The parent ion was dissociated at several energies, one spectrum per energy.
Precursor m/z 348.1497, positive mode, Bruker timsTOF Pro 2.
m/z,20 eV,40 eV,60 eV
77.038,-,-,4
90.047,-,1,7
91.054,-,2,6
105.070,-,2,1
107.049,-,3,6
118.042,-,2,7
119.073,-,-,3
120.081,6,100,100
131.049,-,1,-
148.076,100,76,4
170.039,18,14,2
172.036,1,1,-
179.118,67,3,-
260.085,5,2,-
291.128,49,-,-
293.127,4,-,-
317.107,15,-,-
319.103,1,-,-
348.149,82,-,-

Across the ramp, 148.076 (C9H10NO+) is the base peak at the low end and 120.081 (C8H10N+) at the high end.
Question: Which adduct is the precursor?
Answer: [M+H]+
Question: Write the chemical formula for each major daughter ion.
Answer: 317.107 C15H17N4O2S+; 291.128 C14H19N4OS+; 179.118 C10H15N2O+; 170.039 C6H8N3OS+; 148.076 C9H10NO+; 120.081 C8H10N+
Question: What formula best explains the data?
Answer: C16H21N5O2S
Question: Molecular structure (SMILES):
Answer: CNC(=O)c1ccc(CN(C)C(=O)Nc2nnc(C(C)C)s2)cc1
